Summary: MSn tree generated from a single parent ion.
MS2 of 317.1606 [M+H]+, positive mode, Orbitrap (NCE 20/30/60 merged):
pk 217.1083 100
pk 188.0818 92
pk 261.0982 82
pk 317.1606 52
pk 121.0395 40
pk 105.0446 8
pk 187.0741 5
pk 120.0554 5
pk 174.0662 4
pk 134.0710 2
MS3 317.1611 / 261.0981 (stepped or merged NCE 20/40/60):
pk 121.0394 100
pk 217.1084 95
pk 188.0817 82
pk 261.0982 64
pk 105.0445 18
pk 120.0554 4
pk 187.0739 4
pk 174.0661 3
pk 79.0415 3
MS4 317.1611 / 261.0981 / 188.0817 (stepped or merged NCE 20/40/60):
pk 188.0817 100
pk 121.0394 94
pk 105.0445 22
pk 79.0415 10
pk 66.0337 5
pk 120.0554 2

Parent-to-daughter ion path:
C16H21N4O3+, minus C4H8 gives C12H13N4O3+, minus C2H3NO2 gives C10H10N3O+
Elemental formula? C16H20N4O3. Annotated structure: CC(C)(C)OC(=O)N1CC(Cc2nc(-c3ccncc3)no2)C1.
